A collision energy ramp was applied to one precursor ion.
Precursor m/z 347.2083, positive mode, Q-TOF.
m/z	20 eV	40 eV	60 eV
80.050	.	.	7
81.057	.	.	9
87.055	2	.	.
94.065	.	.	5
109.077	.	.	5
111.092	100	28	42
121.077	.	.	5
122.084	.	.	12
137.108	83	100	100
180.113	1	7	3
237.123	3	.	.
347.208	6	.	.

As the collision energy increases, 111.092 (C6H11N2+) gives way to 137.108 (C8H13N2+) as the dominant ion.
Adduct	[M+H]+
Fragments	137.108 C8H13N2+, 122.084 C7H10N2+, 111.092 C6H11N2+
Formula	C18H26N4O3
Smiles	COc1cccc(OCCNC(=O)NC(C)c2c(C)nn(C)c2C)c1
Name	1-[2-(3-methoxyphenoxy)ethyl]-3-[1-(1,3,5-trimethyl-1H-pyrazol-4-yl)ethyl]urea
